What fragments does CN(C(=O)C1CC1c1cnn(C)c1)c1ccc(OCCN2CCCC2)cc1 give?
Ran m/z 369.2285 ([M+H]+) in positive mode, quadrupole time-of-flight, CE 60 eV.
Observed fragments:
98.0967 100 C6H12N+
70.0653 79 C4H8N+
121.0766 23 C7H9N2+
94.0653 13 C6H8N+
84.0809 11 C5H10N+
149.0713 11 C8H9N2O+
80.0494 11 C5H6N+
96.0811 8 C6H10N+
122.0604 6 C7H8NO+
148.0758 5 C9H10NO+
134.0481 5 C7H6N2O+
108.0450 4
95.0621 4 C5H7N2+
105.0449 4 C6H5N2+
104.0491 3 C7H6N+
69.0700 3 C5H9+
93.0450 3 C5H5N2+
135.0683 3
106.0528 3 C6H6N2+
77.0390 3 C6H5+
CCS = 184.8
